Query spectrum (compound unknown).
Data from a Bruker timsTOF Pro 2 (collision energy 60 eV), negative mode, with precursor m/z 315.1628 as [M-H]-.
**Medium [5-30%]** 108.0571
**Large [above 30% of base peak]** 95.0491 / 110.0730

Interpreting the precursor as [M-H]- gives M = 315.1628 + 1.0073, i.e. 316.1701 Da.
Formula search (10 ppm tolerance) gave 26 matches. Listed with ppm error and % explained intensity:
C17H21FN4O +0.4 ppm, 100%
C16H28O4S -2.4 ppm, 100%
C20H20N4 +4.0 ppm, 100%
C16H25FO5 +4.7 ppm, 100%
C19H24O4 +8.3 ppm, 100%
Equal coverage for C17H21FN4O and C20H20N4 in the MS/MS; the formula we report is C17H21FN4O (+0.4 ppm, RDBE 9).
Diagnostic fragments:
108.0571 C5H6N3-, loss of C12H14FNO
95.0491 C6H7O-, loss of C11H13FN4
Fragment-to-structure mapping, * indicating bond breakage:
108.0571 *Nc1cc(C)nn1C
With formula C17H21FN4O, the structure that explains the spectrum is Cc1cc(NC(=O)N2CCCC2Cc2ccc(F)cc2)n(C)n1.
